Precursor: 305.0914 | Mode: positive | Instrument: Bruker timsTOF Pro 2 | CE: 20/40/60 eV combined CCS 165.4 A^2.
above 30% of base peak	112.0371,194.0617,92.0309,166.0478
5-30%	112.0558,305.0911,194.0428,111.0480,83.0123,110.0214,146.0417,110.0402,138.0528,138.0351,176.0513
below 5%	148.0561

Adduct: [M+H]+
Formula: C13H12F4N2O2
Smiles: O=C(Nc1ccccc1F)C1CC(=O)N(CC(F)(F)F)C1
